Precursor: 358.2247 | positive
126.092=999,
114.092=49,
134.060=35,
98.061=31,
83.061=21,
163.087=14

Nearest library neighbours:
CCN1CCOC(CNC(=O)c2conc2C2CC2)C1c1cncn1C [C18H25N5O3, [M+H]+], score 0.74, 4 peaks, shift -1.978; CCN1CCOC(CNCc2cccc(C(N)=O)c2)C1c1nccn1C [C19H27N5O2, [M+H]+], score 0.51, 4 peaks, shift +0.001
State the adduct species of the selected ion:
[M+H]+
Which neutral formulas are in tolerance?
C16H28FN5O3 (-0.5 ppm), C19H27N5O2 (+2.7 ppm), C16H31N5O2S (-6.8 ppm), C17H26F3N5 (+9.5 ppm); 29 CHNOPSFCl formulas within 10 ppm
What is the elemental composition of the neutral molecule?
C19H27N5O2
MS2 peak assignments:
134.060 C8H8NO+, 126.092 C7H12NO+, 114.092 C6H12NO+, 98.061 C5H8NO+
Sum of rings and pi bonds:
9
Notes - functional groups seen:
amide, tertiary amine, pyridine, morpholine, imidazole
What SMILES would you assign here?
CCN1CCOC(CNC(=O)Cc2ccncc2C)C1c1nccn1C
Instrument:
Bruker timsTOF Pro 2
Collision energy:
40 eV
CCS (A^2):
180.7
